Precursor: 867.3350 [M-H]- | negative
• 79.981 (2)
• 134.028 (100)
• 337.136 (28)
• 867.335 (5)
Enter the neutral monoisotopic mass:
868.3453
From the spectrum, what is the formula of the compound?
C40H52F4N6O9S
Exercise: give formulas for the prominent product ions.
134.028 C4H8NO2S-
Structure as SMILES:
CCC1C2CN(C(=O)C(C(C)(C)C)NC(=O)OC3CC3CCCCC(F)(F)c3nc4ccc(OC)cc4nc3O2)C1C(=O)NC1(C(=O)NS(=O)(=O)C2(C)CC2)CC1C(F)F
Annotated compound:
Voxilaprevir
Instrument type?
Orbitrap ID-X
Energy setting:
20% (normalized)
